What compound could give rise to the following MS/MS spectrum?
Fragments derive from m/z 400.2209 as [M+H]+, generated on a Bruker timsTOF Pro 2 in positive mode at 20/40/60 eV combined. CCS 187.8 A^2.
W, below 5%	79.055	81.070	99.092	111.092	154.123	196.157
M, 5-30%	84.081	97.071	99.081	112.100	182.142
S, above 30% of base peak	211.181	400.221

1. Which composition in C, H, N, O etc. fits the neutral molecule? C20H28F3N3O2
2. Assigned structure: CC(C(=O)Nc1ccccc1C(F)(F)F)N1CCN(CC2CCOCC2)CC1
